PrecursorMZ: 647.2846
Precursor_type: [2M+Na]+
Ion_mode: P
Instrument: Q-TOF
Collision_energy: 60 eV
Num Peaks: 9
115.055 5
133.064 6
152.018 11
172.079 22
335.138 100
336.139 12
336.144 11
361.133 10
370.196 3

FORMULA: C18H20N2O3
FRAGMENTS: 115.055 C9H7+
SMILES: O=C(NCCc1cccc(O)c1)NC1c2ccccc2CC1O
